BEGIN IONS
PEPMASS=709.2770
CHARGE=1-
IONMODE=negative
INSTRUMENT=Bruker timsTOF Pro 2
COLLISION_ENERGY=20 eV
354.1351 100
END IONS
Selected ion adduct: [2M-H]-. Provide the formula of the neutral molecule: C20H21NO5. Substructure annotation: carboxylic acid; amide; benzene ring; morpholine. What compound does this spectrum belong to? 2-{4-[4-(phenoxymethyl)benzoyl]morpholin-3-yl}acetic acid. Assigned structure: c1cccc(OCc2ccc(C(=O)N3CCOCC3CC(=O)O)cc2)c1.
